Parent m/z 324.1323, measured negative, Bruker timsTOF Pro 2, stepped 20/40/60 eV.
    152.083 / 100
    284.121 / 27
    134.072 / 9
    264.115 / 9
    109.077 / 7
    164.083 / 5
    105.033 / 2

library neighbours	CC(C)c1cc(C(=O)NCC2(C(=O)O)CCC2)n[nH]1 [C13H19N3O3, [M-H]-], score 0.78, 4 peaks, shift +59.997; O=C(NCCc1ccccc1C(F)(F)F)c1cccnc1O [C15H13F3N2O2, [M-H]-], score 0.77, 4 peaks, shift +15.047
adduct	[M-H]-
candidate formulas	C14H15N9O (-1.2 ppm), C16H18F3N3O (-1.9 ppm), C18H22ClF2N (-4.0 ppm), C11H16FN9O2 (-4.7 ppm), C10H20F5N3O3 (-8.9 ppm); 38 CHNOPSFCl formulas within 10 ppm
formula	C16H18F3N3O
name	3-propyl-N-(3,3,3-trifluoro-2-phenylpropyl)-1H-pyrazole-5-carboxamide
smiles	CCCc1cc(C(=O)NCC(c2ccccc2)C(F)(F)F)[nH]n1
